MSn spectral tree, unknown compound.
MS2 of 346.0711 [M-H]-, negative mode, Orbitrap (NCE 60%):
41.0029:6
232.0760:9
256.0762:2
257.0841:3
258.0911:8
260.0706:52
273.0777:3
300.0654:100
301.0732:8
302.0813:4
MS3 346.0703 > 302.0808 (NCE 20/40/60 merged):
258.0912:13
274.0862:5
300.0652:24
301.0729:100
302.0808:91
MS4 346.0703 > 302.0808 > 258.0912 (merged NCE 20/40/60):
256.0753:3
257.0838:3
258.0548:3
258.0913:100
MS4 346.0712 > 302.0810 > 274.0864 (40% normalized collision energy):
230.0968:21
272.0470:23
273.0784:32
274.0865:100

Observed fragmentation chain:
C20H12NO5- -(CO2)-> C19H12NO3- -(CO2)-> C18H12NO-
C20H12NO5- -(CO2)-> C19H12NO3- -(CO)-> C18H12NO2-
Determine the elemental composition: C20H13NO5. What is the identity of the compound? 6-Aminofluorescein. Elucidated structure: Nc1ccc2c(c1)C1(OC2=O)c2ccc(O)cc2Oc2cc(O)ccc21.
